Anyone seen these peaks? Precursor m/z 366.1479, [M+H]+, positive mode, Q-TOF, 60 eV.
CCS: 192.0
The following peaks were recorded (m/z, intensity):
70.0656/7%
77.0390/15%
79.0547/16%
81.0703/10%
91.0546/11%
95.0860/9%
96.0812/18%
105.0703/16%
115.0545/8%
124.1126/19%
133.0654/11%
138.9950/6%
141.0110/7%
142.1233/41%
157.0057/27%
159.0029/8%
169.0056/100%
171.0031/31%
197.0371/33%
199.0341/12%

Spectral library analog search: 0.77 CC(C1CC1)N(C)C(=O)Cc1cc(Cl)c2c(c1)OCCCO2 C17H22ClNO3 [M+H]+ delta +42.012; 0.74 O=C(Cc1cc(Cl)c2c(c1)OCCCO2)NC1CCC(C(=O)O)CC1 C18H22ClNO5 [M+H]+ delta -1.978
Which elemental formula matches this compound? C19H24ClNO4
Major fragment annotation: 197.0371 C10H10ClO2+, 169.0056 C8H6ClO2+, 142.1233 C8H16NO+
Precursor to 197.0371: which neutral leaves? C9H15NO2
Which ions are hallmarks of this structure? 91.0546 = benzyl/tropylium, 77.0390 = phenyl
Which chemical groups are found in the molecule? amide, benzene ring, piperidine, aryl chloride
Identify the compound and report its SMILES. O=C(Cc1cc(Cl)c2c(c1)OCCCO2)N1CCCC2COCCC21
